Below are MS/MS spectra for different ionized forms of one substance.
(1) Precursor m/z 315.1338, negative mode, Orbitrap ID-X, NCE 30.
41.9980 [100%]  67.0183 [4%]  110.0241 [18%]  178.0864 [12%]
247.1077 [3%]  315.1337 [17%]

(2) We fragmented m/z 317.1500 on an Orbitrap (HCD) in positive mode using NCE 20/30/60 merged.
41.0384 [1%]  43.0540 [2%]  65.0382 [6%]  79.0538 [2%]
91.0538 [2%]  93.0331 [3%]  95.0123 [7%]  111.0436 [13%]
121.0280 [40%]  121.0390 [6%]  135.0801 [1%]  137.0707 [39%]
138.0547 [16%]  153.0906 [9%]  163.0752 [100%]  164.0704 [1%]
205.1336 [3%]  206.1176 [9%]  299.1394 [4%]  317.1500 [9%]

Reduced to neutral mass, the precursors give 316.1411 from 315.1338 as [M-H]-, 316.1427 from 317.1500 as [M+H]+.
1. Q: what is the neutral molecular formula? C17H20N2O4
2. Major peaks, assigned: from the [M-H]- precursor, 178.0864 C10H12NO2-, 110.0241 C5H4NO2-, 67.0183 C4H3O-, 41.9980 CNO-
3. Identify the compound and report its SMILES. c1ccc(OCCC)cc1C(=O)NCCNC(=O)c1ccco1
